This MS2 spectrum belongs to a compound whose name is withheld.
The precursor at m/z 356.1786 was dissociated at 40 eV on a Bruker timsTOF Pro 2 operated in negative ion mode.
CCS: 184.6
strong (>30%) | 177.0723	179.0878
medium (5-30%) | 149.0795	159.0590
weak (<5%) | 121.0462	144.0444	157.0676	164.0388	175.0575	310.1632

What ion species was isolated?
[M-H]-
Which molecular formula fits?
C20H24FN3O2
Proposed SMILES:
Cn1cc2c(n1)CCCC2NC(=O)C1(c2cccc(F)c2)CCOCC1
Which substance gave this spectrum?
4-(3-fluorophenyl)-N-(2-methyl-4,5,6,7-tetrahydro-2H-indazol-4-yl)oxane-4-carboxamide
